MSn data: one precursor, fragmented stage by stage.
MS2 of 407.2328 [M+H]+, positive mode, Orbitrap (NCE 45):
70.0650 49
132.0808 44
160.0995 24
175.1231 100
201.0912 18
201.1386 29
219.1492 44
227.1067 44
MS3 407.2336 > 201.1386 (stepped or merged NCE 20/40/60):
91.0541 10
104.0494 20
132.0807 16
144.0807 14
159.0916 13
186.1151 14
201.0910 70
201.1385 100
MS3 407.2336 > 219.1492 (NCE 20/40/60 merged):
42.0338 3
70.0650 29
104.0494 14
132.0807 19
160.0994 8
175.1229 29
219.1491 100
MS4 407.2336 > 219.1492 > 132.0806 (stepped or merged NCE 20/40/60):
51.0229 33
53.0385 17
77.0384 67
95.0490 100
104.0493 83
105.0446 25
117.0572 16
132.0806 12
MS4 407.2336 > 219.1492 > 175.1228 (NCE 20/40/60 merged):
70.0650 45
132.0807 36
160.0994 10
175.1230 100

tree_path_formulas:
C25H31N2O3+ -(C12H14O3)-> C13H17N2+
C25H31N2O3+ -(C12H12O2)-> C13H19N2O+ -(C4H9NO)-> C9H10N+
C25H31N2O3+ -(C12H12O2)-> C13H19N2O+ -(C2H4O)-> C11H15N2+
Formula: C25H30N2O3
Structure, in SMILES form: OC(COc1ccc2oc3c(c2c1)CCCC3)CN1CCN(c2ccccc2)CC1
